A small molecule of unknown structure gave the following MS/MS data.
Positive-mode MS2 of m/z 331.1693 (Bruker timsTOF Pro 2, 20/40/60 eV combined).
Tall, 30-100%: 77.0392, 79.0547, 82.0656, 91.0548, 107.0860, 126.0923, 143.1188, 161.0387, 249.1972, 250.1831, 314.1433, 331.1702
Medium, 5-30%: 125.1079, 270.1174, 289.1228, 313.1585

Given [M+H]+, one obtains M = 331.1693 - 1.0073 = 330.1620 Da.
10 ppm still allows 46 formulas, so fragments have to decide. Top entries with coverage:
C15H24ClFN4O -0.7 ppm, 82%
C13H20F2N6O2 +1.3 ppm, 89%
C15H26N2O4S +2.1 ppm, 93%
C16H19FN6O +4.8 ppm, 83%
C15H26N2O4S accounts for the largest share of fragment intensity and is selected (+2.1 ppm, RDBE 4).
Consistent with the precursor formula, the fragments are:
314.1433 C15H24NO4S+, loss of ammonia (H3N)
126.0923 C7H12NO+, loss of C8H15NO3S
107.0860 C8H11+, loss of C7H16N2O4S
82.0656 C5H8N+, loss of C10H19NO4S
79.0547 C6H7+, loss of C9H20N2O4S
Possible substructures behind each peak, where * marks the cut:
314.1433 *C(=O)CC1CCN(S(=O)(=O)CC2CCC(C3CC3)O2)CC1
82.0656 *C1CCN(*)CC1
79.0547 *CCC(*)C1CC1
Output: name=2-{1-[(5-cyclopropyloxolan-2-yl)methanesulfonyl]piperidin-4-yl}acetamide; formula=C15H26N2O4S; smiles=NC(=O)CC1CCN(S(=O)(=O)CC2CCC(C3CC3)O2)CC1
